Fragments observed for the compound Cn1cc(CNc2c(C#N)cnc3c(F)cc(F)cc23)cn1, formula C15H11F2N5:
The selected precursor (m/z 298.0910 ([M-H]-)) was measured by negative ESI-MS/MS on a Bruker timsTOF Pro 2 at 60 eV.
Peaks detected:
[90.0106, 64] [156.0133, 14] [157.0202, 10] [C9H2FN2-] [163.0177, 19] [C10HN3-] [164.0253, 18] [C10H2N3-] [169.0208, 43] [C10H2FN2-] [182.0160, 100] [C10HFN3-] [184.0322, 60] [C10H3FN3-] [202.0211, 19] [C10H2F2N3-] [204.0384, 56] [C10H4F2N3-]
